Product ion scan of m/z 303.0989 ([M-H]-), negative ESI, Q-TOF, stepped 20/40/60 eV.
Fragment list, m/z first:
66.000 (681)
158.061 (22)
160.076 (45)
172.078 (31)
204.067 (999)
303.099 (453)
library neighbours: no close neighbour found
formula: C15H16N2O5
fragments: 204.067 C11H10NO3-, 160.076 C10H10NO-, 66.000 C3NO-
smiles: COc1cc(C(=O)Nc2ccc(CC(C)C(=O)O)cc2)on1
